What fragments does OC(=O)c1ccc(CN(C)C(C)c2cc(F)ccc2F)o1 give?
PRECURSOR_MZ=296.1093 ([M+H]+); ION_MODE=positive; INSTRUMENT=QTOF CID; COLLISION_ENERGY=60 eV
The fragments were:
mass/charge:
74.0160; 75.0241; 79.0189; 91.0553; 95.0300; 97.0293; 101.0394; 115.0364; 121.0456; 125.0244; 141.0521
Rel. Int.:
6; 21; 28; 3; 10; 16; 100; 2; 29; 17; 6
